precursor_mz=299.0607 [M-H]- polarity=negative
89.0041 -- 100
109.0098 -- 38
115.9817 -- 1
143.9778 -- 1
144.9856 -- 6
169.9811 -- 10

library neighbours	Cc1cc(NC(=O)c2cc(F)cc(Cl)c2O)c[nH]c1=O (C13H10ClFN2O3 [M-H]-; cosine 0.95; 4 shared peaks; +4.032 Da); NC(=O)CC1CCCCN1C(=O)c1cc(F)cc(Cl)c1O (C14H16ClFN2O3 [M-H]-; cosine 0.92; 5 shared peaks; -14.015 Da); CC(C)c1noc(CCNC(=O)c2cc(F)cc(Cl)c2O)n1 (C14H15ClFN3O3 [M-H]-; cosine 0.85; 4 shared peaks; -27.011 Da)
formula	C13H14ClFN2O3
precursor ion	C13H13ClFN2O3-
rdbe	7
smiles	CN1CCCC(NC(=O)c2cc(F)cc(Cl)c2O)C1=O
instrument	Bruker timsTOF Pro 2
collision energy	60 eV
ccs	166.9
